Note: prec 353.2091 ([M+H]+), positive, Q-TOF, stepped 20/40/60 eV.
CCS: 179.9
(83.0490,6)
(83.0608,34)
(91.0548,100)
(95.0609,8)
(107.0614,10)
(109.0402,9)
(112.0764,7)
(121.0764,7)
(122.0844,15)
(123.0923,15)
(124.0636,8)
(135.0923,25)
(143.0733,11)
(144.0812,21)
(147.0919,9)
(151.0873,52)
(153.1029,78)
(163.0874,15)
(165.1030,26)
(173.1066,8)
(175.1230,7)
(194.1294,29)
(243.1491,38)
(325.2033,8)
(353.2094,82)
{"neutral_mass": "352.2012", "candidate_formulas": "C16H33O6P (+1.0 ppm), C19H24N6O (+1.9 ppm), C16H30F2N2O2S (+6.3 ppm); 36 CHNOPSFCl formulas within 10 ppm", "formula": "C19H24N6O", "fragments": "194.1294 C10H16N3O+, 165.1030 C9H13N2O+, 153.1029 C8H13N2O+, 151.0873 C8H11N2O+, 135.0923 C8H11N2+, 123.0923 C7H11N2+, 91.0548 C7H7+, 83.0608 C4H7N2+", "groups": "secondary amine; benzene ring; imidazole", "smiles": "Cn1ccnc1C1OCCC1CNCc1cnnn1Cc1ccccc1"}
